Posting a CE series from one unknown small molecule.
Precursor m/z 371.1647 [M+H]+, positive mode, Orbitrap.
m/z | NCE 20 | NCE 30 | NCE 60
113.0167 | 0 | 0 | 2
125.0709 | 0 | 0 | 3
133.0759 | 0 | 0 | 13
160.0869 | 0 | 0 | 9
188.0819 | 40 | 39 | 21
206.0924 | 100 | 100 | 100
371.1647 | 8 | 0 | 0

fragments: 188.0819 C10H10N3O+
formula: C18H22N6OS
smiles: Cc1cc(C)n2nc(C)c(C(=O)NC3CCN(c4nccs4)CC3)c2n1
